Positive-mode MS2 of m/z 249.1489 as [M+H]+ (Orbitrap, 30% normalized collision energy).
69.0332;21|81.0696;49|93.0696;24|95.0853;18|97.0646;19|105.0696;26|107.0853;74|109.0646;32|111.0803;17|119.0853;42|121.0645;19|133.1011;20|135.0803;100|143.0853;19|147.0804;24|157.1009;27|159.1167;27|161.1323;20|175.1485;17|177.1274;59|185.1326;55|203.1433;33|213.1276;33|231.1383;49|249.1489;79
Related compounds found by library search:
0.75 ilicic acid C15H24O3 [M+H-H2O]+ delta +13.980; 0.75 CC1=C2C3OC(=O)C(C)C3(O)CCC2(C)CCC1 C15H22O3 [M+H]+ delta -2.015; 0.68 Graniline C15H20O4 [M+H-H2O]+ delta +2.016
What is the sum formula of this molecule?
C15H20O3
Which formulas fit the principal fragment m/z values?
231.1383 C15H19O2+, 203.1433 C14H19O+, 185.1326 C14H17+, 177.1274 C12H17O+, 135.0803 C9H11O+, 119.0853 C9H11+, 107.0853 C8H11+, 81.0696 C6H9+
Structural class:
Sesquiterpenoids
Annotated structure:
CC1=C2CC(C(=C)C(=O)O)CCC(C)C2CC1=O
State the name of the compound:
Rupestonic acid
